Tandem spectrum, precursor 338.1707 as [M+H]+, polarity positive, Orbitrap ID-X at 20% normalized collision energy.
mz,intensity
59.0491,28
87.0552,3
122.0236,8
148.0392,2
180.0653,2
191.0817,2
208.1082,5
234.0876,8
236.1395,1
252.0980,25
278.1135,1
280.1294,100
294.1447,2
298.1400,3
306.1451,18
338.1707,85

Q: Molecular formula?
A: C16H23N3O5
Q: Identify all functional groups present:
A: amide; methoxy; carbamate; pyridine; piperazine
Q: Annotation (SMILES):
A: CCOC(=O)N1CCN(C(=O)c2ccnc(OCCOC)c2)CC1
